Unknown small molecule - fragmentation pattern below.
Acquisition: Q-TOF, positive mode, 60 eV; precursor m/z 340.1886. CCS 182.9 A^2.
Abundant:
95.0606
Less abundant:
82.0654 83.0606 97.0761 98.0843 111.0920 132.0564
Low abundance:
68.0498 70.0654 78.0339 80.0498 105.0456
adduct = [M+H]+
formula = C17H21N7O
smiles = Cn1ccnc1CN1CCN(Cc2nc(-c3cccnc3)no2)CC1
name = 1-[(1-methyl-1H-imidazol-2-yl)methyl]-4-{[3-(pyridin-3-yl)-1,2,4-oxadiazol-5-yl]methyl}piperazine
